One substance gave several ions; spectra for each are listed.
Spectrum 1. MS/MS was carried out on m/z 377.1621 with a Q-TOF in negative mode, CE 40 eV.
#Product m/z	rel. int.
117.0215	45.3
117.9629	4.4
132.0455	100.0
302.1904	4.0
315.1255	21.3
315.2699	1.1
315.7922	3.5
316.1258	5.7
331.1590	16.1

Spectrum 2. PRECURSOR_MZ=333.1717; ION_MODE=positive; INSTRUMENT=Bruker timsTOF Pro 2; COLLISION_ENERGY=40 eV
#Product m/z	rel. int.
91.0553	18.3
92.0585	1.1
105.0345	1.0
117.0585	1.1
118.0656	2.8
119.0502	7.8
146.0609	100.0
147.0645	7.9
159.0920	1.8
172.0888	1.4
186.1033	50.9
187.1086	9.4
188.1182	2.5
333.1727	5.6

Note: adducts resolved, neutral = 332.1639 from 377.1621 as [M+HCOO]-, 332.1644 from 333.1717 as [M+H]+.
Question: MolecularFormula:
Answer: C20H20N4O
Question: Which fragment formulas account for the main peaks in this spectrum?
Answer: from the [M+H]+ precursor, 186.1033 C11H12N3+; 146.0609 C9H8NO+; 119.0502 C8H7O+; 91.0553 C7H7+
Question: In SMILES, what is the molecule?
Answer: COc1ccc(CNc2cc(-c3ccccc3C)nn2C)cc1C#N
